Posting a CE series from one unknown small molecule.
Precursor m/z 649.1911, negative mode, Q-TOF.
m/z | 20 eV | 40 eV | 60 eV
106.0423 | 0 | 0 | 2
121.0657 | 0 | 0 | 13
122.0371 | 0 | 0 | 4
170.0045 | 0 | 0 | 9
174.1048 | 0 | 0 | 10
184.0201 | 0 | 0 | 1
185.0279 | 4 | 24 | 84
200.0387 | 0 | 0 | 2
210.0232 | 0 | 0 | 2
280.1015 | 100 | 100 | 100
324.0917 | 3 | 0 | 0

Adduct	[2M-H]-
Fragments	280.1015 C14H18NO3S-, 185.0279 C8H9O3S-, 121.0657 C8H9O-
Formula	C15H19NO5S
Smiles	COc1ccc(S(=O)(=O)N2CC=C(C)CC2)c(CC(=O)O)c1
